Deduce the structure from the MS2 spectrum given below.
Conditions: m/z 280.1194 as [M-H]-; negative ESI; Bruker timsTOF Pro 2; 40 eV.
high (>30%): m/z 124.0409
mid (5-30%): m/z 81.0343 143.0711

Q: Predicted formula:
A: C14H19NO5
Q: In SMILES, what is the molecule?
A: Cc1ccc(C(=O)NCC(C(=O)O)C2CCOCC2)o1
